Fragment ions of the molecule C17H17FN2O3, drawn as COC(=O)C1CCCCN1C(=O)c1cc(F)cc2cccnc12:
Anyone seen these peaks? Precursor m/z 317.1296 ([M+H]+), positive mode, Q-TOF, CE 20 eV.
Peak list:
174.0356/44%[C10H5FNO+] 257.1092/100%[C15H14FN2O+] 285.1040/33%[C16H14FN2O2+] 317.1303/35%[C17H18FN2O3+]
